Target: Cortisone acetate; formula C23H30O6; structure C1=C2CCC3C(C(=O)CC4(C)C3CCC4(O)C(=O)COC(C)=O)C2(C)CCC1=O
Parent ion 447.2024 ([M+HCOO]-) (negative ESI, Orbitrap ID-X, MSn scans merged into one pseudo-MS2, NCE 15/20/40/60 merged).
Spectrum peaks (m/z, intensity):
m/e = 59.013 401.196 44.998 341.175 371.185 329.175 137.060 447.201 311.128 311.165 109.065 383.185 136.052
Relative intensity = 100 50 49 44 22 18 11 9 6 3 3 2 2
